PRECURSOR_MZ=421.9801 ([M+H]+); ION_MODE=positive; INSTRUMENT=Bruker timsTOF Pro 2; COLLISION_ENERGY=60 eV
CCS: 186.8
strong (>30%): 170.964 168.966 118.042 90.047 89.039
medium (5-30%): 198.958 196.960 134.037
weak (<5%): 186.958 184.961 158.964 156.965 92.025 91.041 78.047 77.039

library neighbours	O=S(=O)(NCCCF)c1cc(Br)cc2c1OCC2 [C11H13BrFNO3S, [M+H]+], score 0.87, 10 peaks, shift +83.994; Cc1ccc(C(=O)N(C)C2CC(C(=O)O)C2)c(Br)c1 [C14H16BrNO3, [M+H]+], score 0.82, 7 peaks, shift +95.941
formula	C16H12BrN3O4S
smiles	O=S(=O)(Nc1nnc(-c2ccccc2)o1)c1cc(Br)cc2c1OCC2
